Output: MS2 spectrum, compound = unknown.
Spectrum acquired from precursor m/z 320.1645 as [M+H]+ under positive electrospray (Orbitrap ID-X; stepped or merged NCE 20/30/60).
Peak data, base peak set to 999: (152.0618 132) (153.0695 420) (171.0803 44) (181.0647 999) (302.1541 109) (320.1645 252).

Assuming [M+H]+, what neutral mass results? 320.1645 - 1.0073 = 319.1572 Da.
We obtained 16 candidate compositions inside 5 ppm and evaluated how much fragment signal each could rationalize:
C21H21NO2 0.0 ppm, 100%
C11H19F2N7O2 +1.2 ppm, 100%
C16H22ClN5 +2.7 ppm, 94%
Tied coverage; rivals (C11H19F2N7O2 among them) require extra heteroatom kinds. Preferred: C21H21NO2, 0.0 ppm, RDBE 12.
Can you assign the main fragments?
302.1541 C21H20NO+, loss of water (H2O)
181.0647 C13H9O+, loss of C8H13NO
153.0695 C12H9+, loss of C9H13NO2
152.0618 C12H8+, loss of C9H14NO2
Hence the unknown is O=C(c1ccc(-c2ccccc2)cc1)N1CC2CC3CC2C1C3O, corresponding to C21H21NO2.
